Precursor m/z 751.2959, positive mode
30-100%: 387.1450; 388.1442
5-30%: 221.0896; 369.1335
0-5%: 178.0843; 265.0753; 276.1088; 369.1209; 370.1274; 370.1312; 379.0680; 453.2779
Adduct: [2M+Na]+. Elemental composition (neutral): C20H20N4O3. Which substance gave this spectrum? N-(3-methoxyphenyl)-2-[N-methyl-1-(1-phenyl-1H-pyrazol-4-yl)formamido]acetamide. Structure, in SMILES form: COc1cccc(NC(=O)CN(C)C(=O)c2cnn(-c3ccccc3)c2)c1. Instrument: Bruker timsTOF Pro 2. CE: 60 eV. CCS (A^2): 273.6.
